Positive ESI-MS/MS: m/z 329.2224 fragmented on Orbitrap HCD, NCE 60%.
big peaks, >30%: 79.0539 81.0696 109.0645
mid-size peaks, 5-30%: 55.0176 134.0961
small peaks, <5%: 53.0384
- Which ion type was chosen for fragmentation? [M+H]+
- What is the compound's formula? C20H28N2O2
- Present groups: amide; tertiary amine; benzene ring; morpholine
- Translate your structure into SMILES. Cc1cccc(C(CNC(=O)C2C3CCCC32)N2CCOCC2)c1
